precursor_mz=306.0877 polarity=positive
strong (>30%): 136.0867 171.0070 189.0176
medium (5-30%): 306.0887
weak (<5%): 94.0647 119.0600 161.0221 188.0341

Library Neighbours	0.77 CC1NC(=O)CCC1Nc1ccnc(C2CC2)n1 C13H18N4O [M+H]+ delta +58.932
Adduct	[M+H]+
Candidate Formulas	C9H13ClFN7O2 (+0.3 ppm), C8H20ClN3O5S (-2.6 ppm), C12H12ClN7O (+4.1 ppm); 27 CHNOPSFCl formulas within 5 ppm
Formula	C12H12ClN7O
Fragments	171.0070 C5H4ClN4O+
Class	Diazines / Pyrazines
Groups	aniline nitrogen, guanidine, benzene ring, aryl chloride
Smiles	NC(=NC(=O)c1nc(Cl)c(N)nc1N)Nc1ccccc1
Instrument	Orbitrap ID-X
Collision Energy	30% (normalized)
